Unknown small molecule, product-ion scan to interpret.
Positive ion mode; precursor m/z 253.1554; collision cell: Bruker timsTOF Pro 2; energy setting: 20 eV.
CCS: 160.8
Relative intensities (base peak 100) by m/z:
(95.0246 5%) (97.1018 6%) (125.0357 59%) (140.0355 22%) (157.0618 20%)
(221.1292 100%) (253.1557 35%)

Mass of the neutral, [M+H]+ basis: 253.1554 - 1.0073 = 252.1481 Da
For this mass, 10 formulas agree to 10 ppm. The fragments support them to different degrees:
C10H21FN2O4 -1.6 ppm, 100%
C13H20N2O3 +2.9 ppm, 100%
C11H25O4P -3.7 ppm, 89%
Candidate C13H20N2O3 preferred (+2.9 ppm, RDBE 5); candidates such as C10H21FN2O4 achieve the same coverage only with more heteroatom kinds.
Product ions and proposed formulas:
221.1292 C12H17N2O2+, loss of methanol (CH4O)
157.0618 C6H9N2O3+, loss of C7H12
140.0355 C6H6NO3+, loss of C7H15N
125.0357 C5H5N2O2+, loss of C8H16O
97.1018 C7H13+, loss of C6H8N2O3
95.0246 C4H3N2O+, loss of C9H18O2
Possible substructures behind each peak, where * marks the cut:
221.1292 *Cc1nocc1C(=O)NC1CCC(C)CC1
157.0618 *NC(=O)c1conc1COC
140.0355 *C(=O)c1conc1COC
125.0357 *Cc1nocc1C(=O)N*
Spectrum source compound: COCc1nocc1C(=O)NC1CCC(C)CC1, C13H20N2O3.
Heads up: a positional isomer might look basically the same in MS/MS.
